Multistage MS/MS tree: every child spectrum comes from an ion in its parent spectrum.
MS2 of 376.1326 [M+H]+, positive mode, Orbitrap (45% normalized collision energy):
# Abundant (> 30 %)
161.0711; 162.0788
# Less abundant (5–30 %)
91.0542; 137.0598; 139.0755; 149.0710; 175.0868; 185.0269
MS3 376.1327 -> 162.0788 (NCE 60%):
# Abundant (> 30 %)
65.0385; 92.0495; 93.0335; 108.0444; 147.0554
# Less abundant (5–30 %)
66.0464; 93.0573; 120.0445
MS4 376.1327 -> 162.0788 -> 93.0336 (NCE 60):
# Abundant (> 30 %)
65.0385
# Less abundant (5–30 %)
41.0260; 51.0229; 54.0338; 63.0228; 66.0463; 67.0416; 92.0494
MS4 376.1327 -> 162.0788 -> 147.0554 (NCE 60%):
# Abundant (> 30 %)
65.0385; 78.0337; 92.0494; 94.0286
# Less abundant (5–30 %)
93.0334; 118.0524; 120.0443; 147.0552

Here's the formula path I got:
C18H22N3O4S+ -(C9H12NO3S)-> C9H10N2O+ -(CH3)-> C8H7N2O+
Best-fit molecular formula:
C18H21N3O4S
Output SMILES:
COc1ccc(S(=O)(=O)NCCc2nc(-c3ccco3)cn2C)c(C)c1
